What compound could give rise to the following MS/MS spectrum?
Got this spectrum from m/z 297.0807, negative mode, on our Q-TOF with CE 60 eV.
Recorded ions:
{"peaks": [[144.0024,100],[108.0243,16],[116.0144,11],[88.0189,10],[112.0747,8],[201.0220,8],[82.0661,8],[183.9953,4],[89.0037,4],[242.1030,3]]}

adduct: [M-H]-
neutral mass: 298.0884
precursor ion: C14H15ClFN2O2-
fragments: 144.0024 C6H4ClFN-; 116.0144 C7H2NO-; 108.0243 C6H3FN-
formula: C14H16ClFN2O2
rdbe: 7
groups: amide; lactam; benzene ring; aryl fluoride; aryl chloride
smiles: O=C(CN1CCCCCC1=O)Nc1ccc(F)c(Cl)c1
